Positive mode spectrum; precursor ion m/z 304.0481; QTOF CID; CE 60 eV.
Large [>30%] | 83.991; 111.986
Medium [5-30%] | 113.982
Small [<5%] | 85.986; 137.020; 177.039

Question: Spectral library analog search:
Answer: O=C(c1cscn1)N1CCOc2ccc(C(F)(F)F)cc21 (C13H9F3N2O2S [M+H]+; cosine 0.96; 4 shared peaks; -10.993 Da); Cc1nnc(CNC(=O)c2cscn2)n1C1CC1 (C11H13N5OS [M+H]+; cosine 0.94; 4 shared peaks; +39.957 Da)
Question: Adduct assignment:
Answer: [M+H]+
Question: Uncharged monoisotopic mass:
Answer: 303.0402
Question: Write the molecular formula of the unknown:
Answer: C10H8F3N5OS
Question: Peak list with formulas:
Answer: 111.986 C4H2NOS+; 83.991 C3H2NS+
Question: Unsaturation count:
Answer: 8
Question: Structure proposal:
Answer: O=C(c1cscn1)N1CCn2c(nnc2C(F)(F)F)C1
